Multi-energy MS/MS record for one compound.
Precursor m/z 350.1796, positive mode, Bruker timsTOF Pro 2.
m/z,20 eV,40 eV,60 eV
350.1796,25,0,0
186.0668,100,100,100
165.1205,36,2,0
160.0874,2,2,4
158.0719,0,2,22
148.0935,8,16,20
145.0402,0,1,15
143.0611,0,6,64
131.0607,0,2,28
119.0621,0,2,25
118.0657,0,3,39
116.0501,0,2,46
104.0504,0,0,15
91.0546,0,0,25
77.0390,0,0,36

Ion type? [M+H]+
Can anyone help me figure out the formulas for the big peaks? 186.0668 C10H8N3O+, 165.1205 C7H15F2N2+, 158.0719 C6H9FN3O+, 148.0935 C7H12F2N+, 143.0611 C6H8FN2O+, 77.0390 C6H5+
Formula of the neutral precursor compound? C17H21F2N5O
Propose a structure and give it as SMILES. O=C(Nc1ccn(-c2ccccc2)n1)NC1CCN(CC(F)F)CC1
